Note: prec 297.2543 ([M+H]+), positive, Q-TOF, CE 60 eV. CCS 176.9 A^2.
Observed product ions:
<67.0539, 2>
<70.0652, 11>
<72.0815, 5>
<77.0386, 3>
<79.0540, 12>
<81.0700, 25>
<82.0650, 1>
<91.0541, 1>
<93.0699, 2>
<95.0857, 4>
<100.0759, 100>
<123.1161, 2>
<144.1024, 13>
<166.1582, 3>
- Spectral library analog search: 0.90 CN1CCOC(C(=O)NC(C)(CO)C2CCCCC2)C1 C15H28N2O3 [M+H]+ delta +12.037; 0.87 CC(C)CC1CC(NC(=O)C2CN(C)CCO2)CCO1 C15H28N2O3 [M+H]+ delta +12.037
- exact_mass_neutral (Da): 296.2464
- Predicted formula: C17H32N2O2
- Detected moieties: alcohol; tertiary amine; morpholine
- Any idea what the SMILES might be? C1COCCN1CC(O)CN(C)CC1C(C)=CCCC1C
